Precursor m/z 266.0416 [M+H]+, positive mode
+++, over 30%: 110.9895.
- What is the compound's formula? C11H11N3OS2
- What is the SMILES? O=C(Nc1nc2c(s1)CNCC2)c1ccsc1
- Instrument: Orbitrap ID-X
- CE: NCE 60%
